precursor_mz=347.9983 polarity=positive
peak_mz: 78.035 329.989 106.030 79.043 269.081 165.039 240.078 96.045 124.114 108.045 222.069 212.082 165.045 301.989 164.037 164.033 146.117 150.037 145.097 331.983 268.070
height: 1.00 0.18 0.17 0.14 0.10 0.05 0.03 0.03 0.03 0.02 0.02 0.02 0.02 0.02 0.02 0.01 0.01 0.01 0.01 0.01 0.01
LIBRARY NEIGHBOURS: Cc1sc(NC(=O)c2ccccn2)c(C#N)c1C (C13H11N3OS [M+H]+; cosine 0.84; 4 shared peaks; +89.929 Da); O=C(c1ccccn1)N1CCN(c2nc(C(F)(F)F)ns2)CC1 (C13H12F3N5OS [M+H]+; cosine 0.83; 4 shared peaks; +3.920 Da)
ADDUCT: [M+H]+
FORMULA: C14H10BrN3O3
RDBE: 11
SMILES: C(=O)(Nc1cc2c(cc1Br)NC(=O)CO2)c1ccccn1
INSTRUMENT: Bruker timsTOF Pro 2
COLLISION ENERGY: 40 eV
CCS: 173.0
